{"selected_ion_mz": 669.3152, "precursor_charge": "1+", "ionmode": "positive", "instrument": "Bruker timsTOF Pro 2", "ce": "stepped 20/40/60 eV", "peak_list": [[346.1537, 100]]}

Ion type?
[2M+Na]+
Calculate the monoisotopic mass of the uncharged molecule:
323.1634
Formula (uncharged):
C19H21N3O2
What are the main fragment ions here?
346.1537 C19H21N3NaO2+
